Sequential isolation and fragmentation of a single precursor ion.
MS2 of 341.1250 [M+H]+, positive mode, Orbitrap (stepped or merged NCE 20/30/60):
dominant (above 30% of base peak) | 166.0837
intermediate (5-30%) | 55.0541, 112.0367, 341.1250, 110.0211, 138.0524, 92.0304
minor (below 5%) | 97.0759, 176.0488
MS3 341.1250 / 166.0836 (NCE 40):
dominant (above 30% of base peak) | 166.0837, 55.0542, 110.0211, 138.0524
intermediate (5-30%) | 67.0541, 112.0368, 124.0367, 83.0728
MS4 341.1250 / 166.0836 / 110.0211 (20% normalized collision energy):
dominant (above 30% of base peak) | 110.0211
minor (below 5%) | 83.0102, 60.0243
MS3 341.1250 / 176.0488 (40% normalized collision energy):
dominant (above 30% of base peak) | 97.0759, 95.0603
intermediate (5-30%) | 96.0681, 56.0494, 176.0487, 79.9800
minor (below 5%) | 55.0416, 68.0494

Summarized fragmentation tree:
C12H20F3N4O2S+, minus C5H9N3O2S gives C7H11F3N+, minus C4H8 gives C3H3F3N+
C12H20F3N4O2S+, minus C7H10F3N gives C5H10N3O2S+
{"formula": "C12H19F3N4O2S", "smiles": "Cc1cnn(C)c1S(=O)(=O)NC1CCN(CC(F)(F)F)CC1"}
